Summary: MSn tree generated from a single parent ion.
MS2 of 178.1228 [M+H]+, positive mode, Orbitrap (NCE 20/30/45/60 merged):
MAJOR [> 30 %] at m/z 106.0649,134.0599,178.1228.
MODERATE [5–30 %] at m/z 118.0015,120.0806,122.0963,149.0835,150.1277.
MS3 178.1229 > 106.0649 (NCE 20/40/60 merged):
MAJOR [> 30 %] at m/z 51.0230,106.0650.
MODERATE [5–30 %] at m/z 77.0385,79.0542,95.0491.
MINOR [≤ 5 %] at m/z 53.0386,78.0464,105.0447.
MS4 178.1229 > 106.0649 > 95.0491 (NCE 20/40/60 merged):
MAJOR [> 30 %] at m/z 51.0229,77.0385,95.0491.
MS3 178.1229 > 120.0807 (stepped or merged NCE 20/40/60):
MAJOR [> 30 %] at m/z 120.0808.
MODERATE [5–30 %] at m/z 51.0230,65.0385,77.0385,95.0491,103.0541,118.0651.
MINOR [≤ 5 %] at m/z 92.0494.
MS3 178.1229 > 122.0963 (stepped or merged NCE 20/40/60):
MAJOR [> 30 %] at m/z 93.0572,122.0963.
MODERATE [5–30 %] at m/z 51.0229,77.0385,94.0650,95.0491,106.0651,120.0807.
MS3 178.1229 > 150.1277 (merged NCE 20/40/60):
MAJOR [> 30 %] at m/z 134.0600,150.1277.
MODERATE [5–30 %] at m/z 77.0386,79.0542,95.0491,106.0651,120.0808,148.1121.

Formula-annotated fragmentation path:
C11H16NO+ -(C4H8O)-> C7H8N+
C11H16NO+ -(C3H6O)-> C8H10N+
C11H16NO+ -(C3H4O)-> C8H12N+
C11H16NO+ -(CO)-> C10H16N+
Deduce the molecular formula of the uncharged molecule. C11H15NO. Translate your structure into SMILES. CCN(CC)c1ccc(C=O)cc1. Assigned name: 4-(Diethylamino)benzaldehyde.
